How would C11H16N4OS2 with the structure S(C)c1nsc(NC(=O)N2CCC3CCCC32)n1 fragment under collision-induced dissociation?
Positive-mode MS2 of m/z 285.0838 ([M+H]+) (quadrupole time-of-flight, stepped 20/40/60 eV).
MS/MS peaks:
285.0842	100
173.9799	9
138.0922	45
112.1131	7
109.0660	3
95.0863	31
93.0705	5
81.0707	3
Ion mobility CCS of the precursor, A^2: 164.6
